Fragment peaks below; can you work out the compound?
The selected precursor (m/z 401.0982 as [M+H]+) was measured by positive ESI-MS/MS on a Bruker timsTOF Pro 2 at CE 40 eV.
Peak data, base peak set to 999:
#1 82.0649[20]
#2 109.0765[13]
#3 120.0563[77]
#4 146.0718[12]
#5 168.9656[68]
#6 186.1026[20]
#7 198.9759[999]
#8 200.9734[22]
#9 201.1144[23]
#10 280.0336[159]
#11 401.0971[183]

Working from [M+H]+: M = 401.0982 - 1.0073 = 400.0909 Da.
Elemental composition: C19H21BrN4O, +2.6 ppm, RDBE 11.
Candidate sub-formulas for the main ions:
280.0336 C13H15BrNO+, loss of C6H7N3
198.9759 C8H8BrO+, loss of C11H14N4
168.9656 C7H6Br+, loss of C12H16N4O
120.0563 C6H6N3+, loss of C13H16BrNO
Interpreted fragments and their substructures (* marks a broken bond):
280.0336 *C1CCN(Cc2cc(OC)ccc2Br)CC1
198.9759 *Cc1cc(OC)ccc1Br
168.9656 *Cc1cc(*)ccc1Br
120.0563 *c1nnc2ccccn12
The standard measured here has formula C19H21BrN4O and structure c12ccccn1c(C1CCN(Cc3cc(OC)ccc3Br)CC1)nn2.
